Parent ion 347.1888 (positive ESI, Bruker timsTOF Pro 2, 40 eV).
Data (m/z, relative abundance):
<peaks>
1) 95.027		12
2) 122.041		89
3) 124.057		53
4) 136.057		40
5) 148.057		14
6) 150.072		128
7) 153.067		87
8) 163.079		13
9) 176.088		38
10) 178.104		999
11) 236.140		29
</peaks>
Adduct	[M+H]+
Formula	C18H23FN4O2
Smiles	COCCn1ccc(C(=O)NC2CCCN(c3ccccc3F)C2)n1
